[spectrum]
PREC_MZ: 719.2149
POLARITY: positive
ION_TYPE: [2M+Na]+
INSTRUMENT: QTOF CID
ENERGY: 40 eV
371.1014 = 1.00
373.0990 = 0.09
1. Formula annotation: C15H19F3N2O2S
2. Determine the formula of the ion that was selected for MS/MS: C30H38F6N4NaO4S2+
3. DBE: 6
